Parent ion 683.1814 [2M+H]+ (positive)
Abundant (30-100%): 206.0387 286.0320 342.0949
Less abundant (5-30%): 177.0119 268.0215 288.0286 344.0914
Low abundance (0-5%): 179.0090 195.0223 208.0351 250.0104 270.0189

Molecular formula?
C14H19N3O3S2
Translate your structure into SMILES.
CC(C)(C)S(=O)(=O)CCNC(=O)c1cc(-c2cccs2)n[nH]1
Which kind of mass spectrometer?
Bruker timsTOF Pro 2
Energy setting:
20/40/60 eV combined
Collision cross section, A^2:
260.7
